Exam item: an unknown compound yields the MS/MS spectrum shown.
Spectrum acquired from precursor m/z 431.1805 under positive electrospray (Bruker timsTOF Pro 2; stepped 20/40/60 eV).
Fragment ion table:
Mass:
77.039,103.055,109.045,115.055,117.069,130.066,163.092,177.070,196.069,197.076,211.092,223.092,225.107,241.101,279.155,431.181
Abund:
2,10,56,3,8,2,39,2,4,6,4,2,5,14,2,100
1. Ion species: [M+H]+
2. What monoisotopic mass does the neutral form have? 430.1726
3. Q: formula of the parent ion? C23H28FN2O3S+
4. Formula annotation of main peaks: 163.092 C11H12F+; 109.045 C7H6F+; 103.055 C8H7+
5. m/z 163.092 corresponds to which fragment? C11H12F+
6. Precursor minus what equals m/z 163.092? C12H16N2O3S
7. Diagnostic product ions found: 109.045 = fluorobenzyl
8. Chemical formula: C23H27FN2O3S
9. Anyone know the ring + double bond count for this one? 11
10. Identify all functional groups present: amide; sulfonamide; benzene ring; aryl fluoride
11. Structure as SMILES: CN(C)S(=O)(=O)c1cccc2c1CCN(C(=O)C1(c3cccc(F)c3)CCCC1)C2
